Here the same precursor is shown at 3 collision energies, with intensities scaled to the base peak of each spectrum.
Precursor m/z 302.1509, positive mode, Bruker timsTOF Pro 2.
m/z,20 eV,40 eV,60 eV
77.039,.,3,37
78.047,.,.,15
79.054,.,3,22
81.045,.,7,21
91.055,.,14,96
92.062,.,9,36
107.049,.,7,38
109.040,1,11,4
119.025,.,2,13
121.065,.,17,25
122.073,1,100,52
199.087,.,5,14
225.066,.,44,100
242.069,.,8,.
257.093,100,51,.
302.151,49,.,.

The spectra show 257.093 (C14H13N2O3+) as the strongest signal at low energy, with 225.066 (C13H9N2O2+) taking its place at high energy.
Q: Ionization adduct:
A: [M+H]+
Q: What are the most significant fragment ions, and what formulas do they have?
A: 257.093 C14H13N2O3+, 225.066 C13H9N2O2+, 199.087 C12H11N2O+, 122.073 C6H8N3+, 121.065 C8H9O+, 119.025 C6H3N2O+, 109.040 C5H5N2O+, 107.049 C7H7O+
Q: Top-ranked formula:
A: C16H19N3O3
Q: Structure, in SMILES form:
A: CCNC(=O)Nc1ccc(Oc2ccc(C)cc2OC)nc1
